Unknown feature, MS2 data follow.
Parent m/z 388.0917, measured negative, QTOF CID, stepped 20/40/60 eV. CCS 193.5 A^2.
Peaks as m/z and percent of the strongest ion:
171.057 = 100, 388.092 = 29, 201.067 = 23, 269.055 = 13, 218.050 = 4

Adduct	[M-H]-
Formula	C19H14F3N3O3
Smiles	O=C(NCc1ccc(OC(F)F)c(F)c1)c1ccc(=O)n(-c2ccccc2)n1
